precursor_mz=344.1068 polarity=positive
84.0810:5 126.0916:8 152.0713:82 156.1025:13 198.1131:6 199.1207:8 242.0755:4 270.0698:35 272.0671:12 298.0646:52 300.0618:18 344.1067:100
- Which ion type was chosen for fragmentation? [M+H]+
- Formulas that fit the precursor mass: C16H19ClFNO4 (+2.5 ppm), C15H22NO4PS (-3.5 ppm), C11H18N7O2PS (+4.4 ppm), C14H16ClF2N5O (-4.7 ppm), C14H18F5NOS (-9.9 ppm); 77 CHNOPSFCl formulas within 10 ppm
- What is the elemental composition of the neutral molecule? C16H19ClFNO4
- MS2 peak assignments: 298.0646 C14H14ClFNO3+; 270.0698 C13H14ClFNO2+; 199.1207 C10H17NO3+; 156.1025 C8H14NO2+; 126.0916 C7H12NO+
- List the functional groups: ester; amide; benzene ring; piperidine; aryl fluoride; aryl chloride
- Predicted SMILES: CCOC(=O)C1CCCN(C(=O)COc2ccc(F)cc2Cl)C1
- Which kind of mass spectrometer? Bruker timsTOF Pro 2
- Energy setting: 20 eV
- CCS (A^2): 175.8
